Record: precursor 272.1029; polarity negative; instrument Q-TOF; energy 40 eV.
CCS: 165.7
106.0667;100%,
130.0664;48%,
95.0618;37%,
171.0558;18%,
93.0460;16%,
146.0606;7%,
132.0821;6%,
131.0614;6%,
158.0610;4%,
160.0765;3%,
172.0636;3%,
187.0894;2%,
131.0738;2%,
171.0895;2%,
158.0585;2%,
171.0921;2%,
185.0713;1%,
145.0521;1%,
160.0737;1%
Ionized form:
[M-H]-
What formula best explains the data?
C14H15N3O3
Functional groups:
carboxylic acid; amide; benzene ring; pyrazole
Candidate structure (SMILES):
n1(C)cc(C(=O)Nc2ccc(C)c(C(=O)O)c2)c(C)n1
